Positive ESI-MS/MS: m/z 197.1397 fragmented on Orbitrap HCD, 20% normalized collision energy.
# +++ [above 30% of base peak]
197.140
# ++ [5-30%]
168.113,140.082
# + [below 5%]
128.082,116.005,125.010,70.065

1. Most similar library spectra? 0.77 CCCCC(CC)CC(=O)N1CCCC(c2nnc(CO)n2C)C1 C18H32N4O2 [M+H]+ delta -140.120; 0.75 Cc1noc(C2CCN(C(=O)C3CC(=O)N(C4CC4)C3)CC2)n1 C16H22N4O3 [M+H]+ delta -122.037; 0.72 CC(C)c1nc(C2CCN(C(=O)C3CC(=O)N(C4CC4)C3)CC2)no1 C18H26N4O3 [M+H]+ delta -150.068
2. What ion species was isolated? [M+H]+
3. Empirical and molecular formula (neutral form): C9H16N4O
4. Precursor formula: C9H17N4O+
5. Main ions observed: 168.113 C8H14N3O+, 140.082 C6H10N3O+
6. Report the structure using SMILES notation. Cn1c(CO)nnc1C1CCCNC1
